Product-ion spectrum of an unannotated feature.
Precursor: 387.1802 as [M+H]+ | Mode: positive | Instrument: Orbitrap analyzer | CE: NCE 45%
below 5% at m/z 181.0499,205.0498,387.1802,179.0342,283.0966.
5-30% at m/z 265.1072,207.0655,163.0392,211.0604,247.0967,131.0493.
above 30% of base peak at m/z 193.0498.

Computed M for [M+H]+: 387.1802 - 1.0073 = 386.1729
Mass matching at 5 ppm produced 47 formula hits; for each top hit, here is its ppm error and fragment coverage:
C22H26O6 0.0 ppm, 100%
C20H28F2O3S +0.5 ppm, 100%
C16H27N4O5P +2.6 ppm, 100%
C15H23FN6O5 +4.0 ppm, 100%
Tie-break: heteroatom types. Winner C22H26O6 (0.0 ppm, RDBE 10); runner-up C20H28F2O3S needs more element kinds.
Fragments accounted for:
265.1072 C14H17O5+, loss of C8H10O
247.0967 C14H15O4+, loss of C8H12O2
207.0655 C11H11O4+, loss of C11H16O2
193.0498 C10H9O4+, loss of C12H18O2
181.0499 C9H9O4+, loss of C13H18O2
163.0392 C9H7O3+, loss of C13H20O3
131.0493 C9H7O+, loss of C13H20O5
Structural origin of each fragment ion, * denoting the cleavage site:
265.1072 *C(=O)c1c(OC)cc(OC)c(CC(O)C(C)(C)O)c1*
207.0655 *c1c(OC)cc(OC)c2c1OC(*)CC2=O
131.0493 *C(=O)CC(*)c1ccccc1
Which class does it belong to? Flavans
Answer: C22H26O6, COc1cc(OC)c2c(c1CC(O)C(C)(C)O)OC(c1ccccc1)CC2=O
